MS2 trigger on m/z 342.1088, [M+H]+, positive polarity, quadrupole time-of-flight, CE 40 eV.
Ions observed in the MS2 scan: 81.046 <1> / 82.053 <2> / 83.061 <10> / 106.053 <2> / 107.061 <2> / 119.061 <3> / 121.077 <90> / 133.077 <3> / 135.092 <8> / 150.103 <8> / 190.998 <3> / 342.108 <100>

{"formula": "C15H17F2N3O2S", "groups": "sulfonamide; benzene ring; imidazole; aryl fluoride", "smiles": "Fc1cc(F)c(S(=O)(=O)NCC2CCn3ccnc3C2)cc1C"}
